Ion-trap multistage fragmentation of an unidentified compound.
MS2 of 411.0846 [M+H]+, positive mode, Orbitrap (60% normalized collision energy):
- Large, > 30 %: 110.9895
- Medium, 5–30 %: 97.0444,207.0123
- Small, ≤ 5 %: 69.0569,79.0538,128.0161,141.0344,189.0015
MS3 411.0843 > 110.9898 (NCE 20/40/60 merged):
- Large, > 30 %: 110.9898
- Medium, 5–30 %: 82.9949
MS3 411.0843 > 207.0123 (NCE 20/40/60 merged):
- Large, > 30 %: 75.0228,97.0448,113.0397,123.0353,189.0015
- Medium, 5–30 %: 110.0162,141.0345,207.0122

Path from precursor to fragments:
C18H20FN2O4S2+ -(C13H17FN2O3S)-> C5H3OS+
- Molecular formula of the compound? C18H19FN2O4S2
- Which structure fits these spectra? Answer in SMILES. COc1ccc(F)cc1S(=O)(=O)N1CC2CC1CC2NC(=O)c1cccs1
